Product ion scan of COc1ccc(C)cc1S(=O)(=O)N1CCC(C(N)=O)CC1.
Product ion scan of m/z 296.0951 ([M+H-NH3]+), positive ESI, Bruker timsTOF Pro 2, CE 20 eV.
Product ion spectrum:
**strong (over 30%)** 185.027 [C8H9O3S+]
**medium (5 to 30%)** 82.065 [C5H8N+], 91.055 [C7H7+], 93.071 [C7H9+], 98.061 [C5H8NO+], 126.056, 137.061, 214.054 [C9H12NO3S+], 268.101 [C13H18NO3S+], 296.095 [C14H18NO4S+]
